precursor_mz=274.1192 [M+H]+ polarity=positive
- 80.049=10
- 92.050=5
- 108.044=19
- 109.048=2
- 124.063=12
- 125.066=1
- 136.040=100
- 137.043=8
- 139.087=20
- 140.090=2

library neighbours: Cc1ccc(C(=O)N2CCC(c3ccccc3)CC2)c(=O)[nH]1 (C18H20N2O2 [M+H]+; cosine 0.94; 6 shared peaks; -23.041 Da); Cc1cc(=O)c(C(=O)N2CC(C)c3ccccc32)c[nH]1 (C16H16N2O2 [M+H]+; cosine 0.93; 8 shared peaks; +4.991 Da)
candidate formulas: C11H16FN3O4 (-2.1 ppm), C14H15N3O3 (+2.1 ppm), C13H20ClNO3 (-4.6 ppm), C10H21ClFNO4 (-8.8 ppm); 24 CHNOPSFCl formulas within 10 ppm
formula: C14H15N3O3
smiles: COc1ccc(C)nc1NC(=O)c1ccc(C)[nH]c1=O
instrument: Bruker timsTOF Pro 2
collision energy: 40 eV
ccs: 157.4
